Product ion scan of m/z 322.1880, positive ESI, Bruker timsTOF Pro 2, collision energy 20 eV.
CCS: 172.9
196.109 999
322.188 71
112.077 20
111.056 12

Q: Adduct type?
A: [M+H]+
Q: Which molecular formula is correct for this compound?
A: C15H23N5O3
Q: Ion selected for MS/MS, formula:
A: C15H24N5O3+
Q: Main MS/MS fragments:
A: 196.109 C9H14N3O2+
Q: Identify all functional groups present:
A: tertiary amine; morpholine
Q: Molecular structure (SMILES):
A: Cc1nnc(C2CN(Cc3nc(C(C)(C)C)no3)CC(C)O2)o1
